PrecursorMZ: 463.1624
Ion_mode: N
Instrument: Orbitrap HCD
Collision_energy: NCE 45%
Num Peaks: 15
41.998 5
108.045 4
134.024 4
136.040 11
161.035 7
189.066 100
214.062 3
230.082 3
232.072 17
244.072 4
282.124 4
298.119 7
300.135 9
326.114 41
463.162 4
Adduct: [M-H]-
Formula: C24H24N4O6
Fragments: 326.114 C17H16N3O4-; 300.135 C16H18N3O3-; 232.072 C11H10N3O3-; 189.066 C10H9N2O2-; 136.040 C7H6NO2-
Diagnostic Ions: 41.998 = cyanate
Rdbe: 15
Smiles: CCn1c(=O)[nH]c2cc(C(=O)N3CCC(C(=O)Nc4ccc5c(c4)OCO5)CC3)ccc2c1=O
